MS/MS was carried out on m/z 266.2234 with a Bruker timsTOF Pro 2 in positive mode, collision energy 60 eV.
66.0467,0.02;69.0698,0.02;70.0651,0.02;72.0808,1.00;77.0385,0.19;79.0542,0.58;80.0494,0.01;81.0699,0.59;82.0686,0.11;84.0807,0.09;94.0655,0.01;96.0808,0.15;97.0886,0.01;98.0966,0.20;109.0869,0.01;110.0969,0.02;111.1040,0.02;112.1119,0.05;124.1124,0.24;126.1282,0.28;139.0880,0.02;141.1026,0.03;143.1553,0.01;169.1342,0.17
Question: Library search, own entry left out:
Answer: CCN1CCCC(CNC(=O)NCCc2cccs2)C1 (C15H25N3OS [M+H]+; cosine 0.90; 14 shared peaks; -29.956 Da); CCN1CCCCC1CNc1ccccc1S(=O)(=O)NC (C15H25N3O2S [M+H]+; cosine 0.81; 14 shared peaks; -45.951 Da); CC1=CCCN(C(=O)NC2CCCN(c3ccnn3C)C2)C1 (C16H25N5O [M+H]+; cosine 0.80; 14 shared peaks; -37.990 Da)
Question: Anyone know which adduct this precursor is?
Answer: [M+H]+
Question: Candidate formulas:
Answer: C12H28FN3O2 (-1.6 ppm), C15H27N3O (+2.7 ppm), C8H24FN9 (+8.5 ppm)
Question: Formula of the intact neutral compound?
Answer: C15H27N3O
Question: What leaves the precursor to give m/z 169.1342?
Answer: C6H11N
Question: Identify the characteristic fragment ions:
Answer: 84.0807 = tetrahydropyridinium (piperidine type)
Question: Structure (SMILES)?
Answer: C(NC(=O)NC1C=CCCC1)C1CCCN(CC)C1
